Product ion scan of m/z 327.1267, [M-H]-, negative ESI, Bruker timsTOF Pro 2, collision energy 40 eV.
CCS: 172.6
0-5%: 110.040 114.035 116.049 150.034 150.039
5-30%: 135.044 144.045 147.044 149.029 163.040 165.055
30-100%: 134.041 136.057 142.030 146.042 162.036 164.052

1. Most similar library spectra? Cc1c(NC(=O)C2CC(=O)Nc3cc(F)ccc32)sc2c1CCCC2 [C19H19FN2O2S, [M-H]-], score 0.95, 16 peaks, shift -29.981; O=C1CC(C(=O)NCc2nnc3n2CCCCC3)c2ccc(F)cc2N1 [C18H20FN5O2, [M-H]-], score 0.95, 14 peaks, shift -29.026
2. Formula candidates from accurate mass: C14H26F2O2S2 (-0.8 ppm), C17H17FN4O2 (+1.3 ppm), C9H18F6N4O2 (+1.8 ppm); 51 CHNOPSFCl formulas within 10 ppm
3. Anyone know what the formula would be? C17H17FN4O2
4. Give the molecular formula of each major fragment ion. 164.052 C9H7FNO-, 162.036 C9H5FNO-, 146.042 C9H5FN-, 142.030 C9H4NO-, 134.041 C8H5FN-
5. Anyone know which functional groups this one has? amide; lactam; benzene ring; aryl fluoride; alkyne
6. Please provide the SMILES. C#CCCC1(CCNC(=O)CC2C(=O)Nc3c(F)cccc32)N=N1
